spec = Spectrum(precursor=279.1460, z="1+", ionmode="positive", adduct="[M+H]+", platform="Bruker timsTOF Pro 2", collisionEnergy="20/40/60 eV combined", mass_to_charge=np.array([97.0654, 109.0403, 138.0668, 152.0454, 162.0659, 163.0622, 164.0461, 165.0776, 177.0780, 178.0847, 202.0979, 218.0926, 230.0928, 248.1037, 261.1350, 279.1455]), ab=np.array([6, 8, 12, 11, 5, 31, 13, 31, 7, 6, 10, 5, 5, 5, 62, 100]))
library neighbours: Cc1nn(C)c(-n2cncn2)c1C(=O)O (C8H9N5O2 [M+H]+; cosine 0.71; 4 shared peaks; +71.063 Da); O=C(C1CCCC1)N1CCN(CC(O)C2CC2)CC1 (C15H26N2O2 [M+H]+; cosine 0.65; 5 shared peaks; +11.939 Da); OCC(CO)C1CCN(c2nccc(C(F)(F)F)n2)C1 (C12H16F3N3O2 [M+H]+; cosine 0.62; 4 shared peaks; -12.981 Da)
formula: C13H18N4O3
smiles: C1COCCC1(O)CN(C)c1ncnc2onc(C)c12
